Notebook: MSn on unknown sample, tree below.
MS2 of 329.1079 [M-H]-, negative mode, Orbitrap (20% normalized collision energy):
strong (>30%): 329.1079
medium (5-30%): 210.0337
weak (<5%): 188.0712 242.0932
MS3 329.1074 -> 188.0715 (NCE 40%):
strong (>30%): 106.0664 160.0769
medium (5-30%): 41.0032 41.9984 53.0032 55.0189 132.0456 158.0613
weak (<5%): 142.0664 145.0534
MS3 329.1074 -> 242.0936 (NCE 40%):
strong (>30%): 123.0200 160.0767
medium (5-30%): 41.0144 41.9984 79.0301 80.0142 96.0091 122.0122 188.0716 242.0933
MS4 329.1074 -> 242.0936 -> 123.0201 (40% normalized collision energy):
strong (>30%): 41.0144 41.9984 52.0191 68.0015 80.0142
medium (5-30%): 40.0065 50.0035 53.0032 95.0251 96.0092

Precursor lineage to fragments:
C16H17N4O2S- -(C5H7N3S)-> C11H10NO2-
Chemical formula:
C16H18N4O2S
Inferred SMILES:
CCc1nnc(NC(=O)C2CC(=O)N(c3cccc(C)c3)C2)s1
